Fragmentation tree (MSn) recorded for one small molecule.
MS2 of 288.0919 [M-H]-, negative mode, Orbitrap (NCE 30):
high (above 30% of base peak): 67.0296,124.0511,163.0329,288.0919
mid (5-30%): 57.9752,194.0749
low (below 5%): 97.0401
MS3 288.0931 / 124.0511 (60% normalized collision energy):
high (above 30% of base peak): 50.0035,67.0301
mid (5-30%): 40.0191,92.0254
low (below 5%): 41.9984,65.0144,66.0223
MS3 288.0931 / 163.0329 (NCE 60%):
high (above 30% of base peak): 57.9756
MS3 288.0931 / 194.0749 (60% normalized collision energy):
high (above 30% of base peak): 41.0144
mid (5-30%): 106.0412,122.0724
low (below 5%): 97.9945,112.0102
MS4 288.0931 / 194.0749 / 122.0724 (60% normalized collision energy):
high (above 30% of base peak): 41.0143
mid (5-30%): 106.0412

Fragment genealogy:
C13H14N5OS-, minus C8H8N2S gives C5H6N3O-
C13H14N5OS-, minus C5H7N3O gives C8H7N2S-
C13H14N5OS-, minus C4H2N2O gives C9H12N3S-, minus C3H4S gives C6H8N3-
Formula: C13H15N5OS
Smiles: c1(C)cn2c(CN(C)C(=O)c3cn[nH]c3)c(C)nc2s1
